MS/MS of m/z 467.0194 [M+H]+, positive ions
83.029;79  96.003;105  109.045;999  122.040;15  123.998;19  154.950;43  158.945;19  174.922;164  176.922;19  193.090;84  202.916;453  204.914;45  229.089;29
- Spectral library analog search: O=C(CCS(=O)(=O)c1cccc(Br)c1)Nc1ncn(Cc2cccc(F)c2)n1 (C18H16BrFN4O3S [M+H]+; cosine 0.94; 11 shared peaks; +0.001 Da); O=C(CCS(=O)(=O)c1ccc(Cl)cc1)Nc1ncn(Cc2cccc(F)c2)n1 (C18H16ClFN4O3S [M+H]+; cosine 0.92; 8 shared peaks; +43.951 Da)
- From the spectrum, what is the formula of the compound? C18H16BrFN4O3S
- Inferred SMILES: O=C(CCS(=O)(=O)c1ccc(Br)cc1)Nc1ncn(Cc2cccc(F)c2)n1
- Instrument: Bruker timsTOF Pro 2
- Collision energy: 60 eV
- CCS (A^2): 205.7
